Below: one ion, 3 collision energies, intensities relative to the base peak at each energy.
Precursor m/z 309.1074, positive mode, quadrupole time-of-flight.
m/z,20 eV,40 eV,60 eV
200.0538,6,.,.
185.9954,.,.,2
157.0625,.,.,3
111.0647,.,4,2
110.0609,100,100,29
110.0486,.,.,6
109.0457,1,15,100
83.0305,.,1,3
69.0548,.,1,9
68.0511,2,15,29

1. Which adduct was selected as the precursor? [M+H]+
2. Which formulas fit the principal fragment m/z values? 109.0457 C7H6F+; 68.0511 C4H6N+
3. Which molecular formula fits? C15H17FN2O2S
4. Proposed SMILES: Cc1noc(C)c1CSCC(=O)NCc1ccc(F)cc1
